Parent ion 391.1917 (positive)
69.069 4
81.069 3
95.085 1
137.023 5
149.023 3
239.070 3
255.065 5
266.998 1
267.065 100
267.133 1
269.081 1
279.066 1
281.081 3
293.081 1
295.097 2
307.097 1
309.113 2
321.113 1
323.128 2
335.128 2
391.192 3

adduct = [M+H]+
formula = C25H26O4
smiles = c1(-c2ccc(O)c(CC=C(C)CCC=C(C)C)c2)coc2cc(O)ccc2c1=O
name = Corylifol A
reported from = Cullen corylifolium
instrument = Orbitrap ID-X
collision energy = 30% (normalized)
